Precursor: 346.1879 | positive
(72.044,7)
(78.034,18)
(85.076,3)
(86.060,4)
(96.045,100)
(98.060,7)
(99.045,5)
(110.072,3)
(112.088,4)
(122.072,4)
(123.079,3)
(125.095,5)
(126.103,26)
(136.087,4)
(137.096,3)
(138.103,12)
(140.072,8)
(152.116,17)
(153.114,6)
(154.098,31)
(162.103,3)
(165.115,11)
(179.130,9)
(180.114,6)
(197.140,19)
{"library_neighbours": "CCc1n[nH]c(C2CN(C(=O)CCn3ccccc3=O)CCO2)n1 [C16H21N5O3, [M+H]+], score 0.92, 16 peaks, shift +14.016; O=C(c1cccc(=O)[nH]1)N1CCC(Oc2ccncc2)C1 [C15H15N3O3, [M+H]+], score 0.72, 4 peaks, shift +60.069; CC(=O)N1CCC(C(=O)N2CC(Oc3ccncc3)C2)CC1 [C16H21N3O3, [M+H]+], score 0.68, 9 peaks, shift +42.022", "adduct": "[M+H]+", "neutral_mass": "345.1801", "formula": "C17H23N5O3", "fragments": "197.140 C9H17N4O+; 154.098 C7H12N3O+; 126.103 C6H12N3+; 96.045 C5H6NO+; 78.034 C5H4N+", "smiles": "CC(C)c1n[nH]c(C2CN(C(=O)CCn3ccccc3=O)CCO2)n1", "instrument": "Bruker timsTOF Pro 2", "collision_energy": "60 eV", "ccs": "174.7"}
